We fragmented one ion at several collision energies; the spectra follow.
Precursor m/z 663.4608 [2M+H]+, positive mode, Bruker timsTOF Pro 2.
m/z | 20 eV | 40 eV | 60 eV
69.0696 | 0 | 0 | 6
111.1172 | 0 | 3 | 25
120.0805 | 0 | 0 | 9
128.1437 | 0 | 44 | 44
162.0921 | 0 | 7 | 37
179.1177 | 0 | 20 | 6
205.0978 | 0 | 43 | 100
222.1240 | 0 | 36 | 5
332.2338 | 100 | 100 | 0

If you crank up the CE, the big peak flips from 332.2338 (C19H30N3O2+) to 205.0978 (C11H13N2O2+).
For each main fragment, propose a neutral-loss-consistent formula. 332.2338 C19H30N3O2+, 222.1240 C11H16N3O2+, 205.0978 C11H13N2O2+, 179.1177 C10H15N2O+, 162.0921 C10H12NO+, 128.1437 C8H18N+, 111.1172 C8H15+
From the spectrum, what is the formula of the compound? C19H29N3O2
Annotated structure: CC(=O)Nc1ccc(CCNC(=O)NC2CC(C)CC(C)C2)cc1
